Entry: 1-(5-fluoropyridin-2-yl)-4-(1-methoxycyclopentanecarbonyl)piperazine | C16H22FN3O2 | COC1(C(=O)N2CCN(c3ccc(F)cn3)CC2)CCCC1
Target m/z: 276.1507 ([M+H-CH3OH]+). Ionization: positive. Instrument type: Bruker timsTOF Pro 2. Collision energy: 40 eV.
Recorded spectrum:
m/z & intensity \\
67.0542 & 174 \\
95.0494 & 1000 \\
139.0656 & 86 \\
147.0454 & 24 \\
166.0779 & 24 \\
182.1094 & 22 \\
CCS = 159.1
